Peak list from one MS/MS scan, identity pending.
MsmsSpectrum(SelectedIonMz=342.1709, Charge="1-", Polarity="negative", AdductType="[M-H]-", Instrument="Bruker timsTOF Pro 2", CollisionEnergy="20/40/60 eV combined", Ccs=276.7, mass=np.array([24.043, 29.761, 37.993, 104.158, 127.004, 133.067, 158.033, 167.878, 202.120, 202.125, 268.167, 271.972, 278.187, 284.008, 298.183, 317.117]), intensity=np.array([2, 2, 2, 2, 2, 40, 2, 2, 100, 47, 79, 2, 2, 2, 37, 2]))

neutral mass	343.1784
precursor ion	C20H24NO4-
fragments	298.183 C19H24NO2-; 202.125 C13H16NO-; 133.067 C9H9O-
neutral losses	CO2 (carbon dioxide) to 298.183
formula	C20H25NO4
rdbe	9
groups	carboxylic acid; amide; alcohol; benzene ring; piperidine
smiles	O=C(O)C1(C(=O)N2CCCC(CO)(Cc3ccccc3)C2)CC=CC1
